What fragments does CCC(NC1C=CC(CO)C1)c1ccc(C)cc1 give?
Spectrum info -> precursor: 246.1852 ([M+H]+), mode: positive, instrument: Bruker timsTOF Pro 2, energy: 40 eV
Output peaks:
77.039:6 79.054:8 103.054:3 105.070:100 133.102:6
CCS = 159.2
